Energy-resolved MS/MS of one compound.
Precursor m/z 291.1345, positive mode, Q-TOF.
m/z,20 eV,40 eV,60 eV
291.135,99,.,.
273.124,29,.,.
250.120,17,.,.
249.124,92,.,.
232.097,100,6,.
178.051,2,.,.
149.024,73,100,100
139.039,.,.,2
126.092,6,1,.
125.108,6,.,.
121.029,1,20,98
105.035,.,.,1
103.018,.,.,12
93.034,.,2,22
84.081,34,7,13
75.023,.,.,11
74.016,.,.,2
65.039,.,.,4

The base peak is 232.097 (C13H14NO3+) when the collision energy is low and 149.024 (C8H5O3+) when it is high.
Question: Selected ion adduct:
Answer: [M+H]+
Question: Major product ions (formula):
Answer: 273.124 C15H17N2O3+, 249.124 C13H17N2O3+, 232.097 C13H14NO3+, 149.024 C8H5O3+, 121.029 C7H5O2+, 103.018 C7H3O+, 93.034 C6H5O+, 84.081 C5H10N+
Question: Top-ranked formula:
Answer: C15H18N2O4
Question: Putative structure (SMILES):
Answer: O=C(O)c1ccc(C(=O)N2CCCC(NC(C)=O)C2)cc1
